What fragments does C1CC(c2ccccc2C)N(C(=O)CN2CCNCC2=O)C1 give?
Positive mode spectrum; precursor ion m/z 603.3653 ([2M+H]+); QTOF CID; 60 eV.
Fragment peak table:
<peaks>
85.077 → 47 "C4H9N2+"
105.071 → 4 "C8H9+"
113.072 → 47 "C5H9N2O+"
141.067 → 100 "C6H9N2O2+"
145.102 → 6 "C11H13+"
162.129 → 34 "C11H16N+"
</peaks>
